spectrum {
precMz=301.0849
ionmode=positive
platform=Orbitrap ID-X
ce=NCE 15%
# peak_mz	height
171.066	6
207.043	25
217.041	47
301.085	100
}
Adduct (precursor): [M+H]+. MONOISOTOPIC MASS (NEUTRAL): 300.0778. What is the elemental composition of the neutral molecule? C15H13ClN4O. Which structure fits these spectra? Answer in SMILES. Clc1ccccc1C1CC(c2ccco2)n2ncnc2N1.
